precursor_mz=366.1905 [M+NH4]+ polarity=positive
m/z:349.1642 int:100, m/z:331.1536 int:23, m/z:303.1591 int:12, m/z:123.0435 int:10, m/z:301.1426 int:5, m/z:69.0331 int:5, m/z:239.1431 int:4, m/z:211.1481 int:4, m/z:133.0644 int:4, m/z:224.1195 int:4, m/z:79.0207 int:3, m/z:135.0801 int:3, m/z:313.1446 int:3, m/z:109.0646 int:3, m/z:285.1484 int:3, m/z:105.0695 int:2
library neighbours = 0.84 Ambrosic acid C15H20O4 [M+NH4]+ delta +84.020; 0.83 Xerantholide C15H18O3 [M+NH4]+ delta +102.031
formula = C19H24O6
fragments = 349.1642 C19H25O6+, 331.1536 C19H23O5+, 303.1591 C18H23O4+, 301.1426 C18H21O4+, 239.1431 C17H19O+, 211.1481 C16H19+, 123.0435 C7H7O2+, 69.0331 C4H5O+
np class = Terpenoids; Triterpenoids
name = Eurycomalactone
smiles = CC1=CC(=O)C(O)C2(C)C1CC(=O)C1(C)C3C(=O)OC(C3C)C(O)C12
instrument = Orbitrap ID-X
collision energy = merged NCE 15/20/60
